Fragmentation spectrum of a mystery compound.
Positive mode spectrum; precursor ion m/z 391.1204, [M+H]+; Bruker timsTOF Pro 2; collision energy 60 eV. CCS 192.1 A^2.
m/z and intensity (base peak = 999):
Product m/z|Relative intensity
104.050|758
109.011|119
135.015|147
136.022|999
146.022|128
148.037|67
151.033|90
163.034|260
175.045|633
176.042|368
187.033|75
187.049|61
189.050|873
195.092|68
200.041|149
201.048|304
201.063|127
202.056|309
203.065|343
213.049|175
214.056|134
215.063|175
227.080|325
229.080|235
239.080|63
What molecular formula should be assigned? C19H17F3N4S
Enter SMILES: FC(F)(F)c1ccnc(N2CCC(c3nc(-c4ccncc4)cs3)CC2)c1
